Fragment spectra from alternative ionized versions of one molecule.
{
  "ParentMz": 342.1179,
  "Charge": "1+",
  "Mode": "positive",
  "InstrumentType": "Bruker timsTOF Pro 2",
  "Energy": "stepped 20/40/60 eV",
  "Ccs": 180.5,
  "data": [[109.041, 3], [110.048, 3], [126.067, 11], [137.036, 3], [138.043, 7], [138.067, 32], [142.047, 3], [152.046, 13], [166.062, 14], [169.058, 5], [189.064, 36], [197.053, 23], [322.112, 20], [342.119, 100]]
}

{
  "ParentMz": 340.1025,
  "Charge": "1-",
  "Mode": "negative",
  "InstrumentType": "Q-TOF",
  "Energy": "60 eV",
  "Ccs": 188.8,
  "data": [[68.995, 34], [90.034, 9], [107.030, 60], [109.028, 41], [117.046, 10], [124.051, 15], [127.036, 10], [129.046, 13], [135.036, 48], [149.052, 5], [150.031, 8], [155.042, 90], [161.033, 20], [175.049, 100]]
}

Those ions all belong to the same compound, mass 341.1106 from 342.1179 as [M+H]+, 341.1098 from 340.1025 as [M-H]-.
1. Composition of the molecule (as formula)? C14H14F3N5O2
2. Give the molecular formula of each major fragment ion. from the [M-H]- precursor, 175.049 C7H6F3N2-, 161.033 C6H4F3N2-, 155.042 C7H5F2N2-, 135.036 C7H4FN2-, 68.995 CF3-
3. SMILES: Cn1nc(NC(=O)Cn2nc(C(F)(F)F)c3c2CCC3)ccc1=O
